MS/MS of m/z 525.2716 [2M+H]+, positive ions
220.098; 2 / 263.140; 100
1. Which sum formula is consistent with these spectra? C14H18N2O3
2. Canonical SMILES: C(CNC(=O)C1CC(=O)N(C)C1)c1ccccc1O
3. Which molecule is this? N-[2-(2-hydroxyphenyl)ethyl]-1-methyl-5-oxopyrrolidine-3-carboxamide
4. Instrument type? Bruker timsTOF Pro 2
5. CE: 20 eV
6. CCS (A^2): 213.3
